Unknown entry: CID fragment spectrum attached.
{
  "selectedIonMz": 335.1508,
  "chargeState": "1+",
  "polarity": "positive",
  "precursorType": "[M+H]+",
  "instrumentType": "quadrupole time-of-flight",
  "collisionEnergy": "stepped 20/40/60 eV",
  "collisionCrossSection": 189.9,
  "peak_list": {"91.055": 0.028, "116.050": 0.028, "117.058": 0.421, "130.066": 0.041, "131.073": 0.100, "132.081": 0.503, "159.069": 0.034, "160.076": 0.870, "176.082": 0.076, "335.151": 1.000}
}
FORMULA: C19H18N4O2
SMILES: n1(C)cnc(-c2ccc(OC(=O)c3ccc(C)nc3C3CC3)cc2)n1
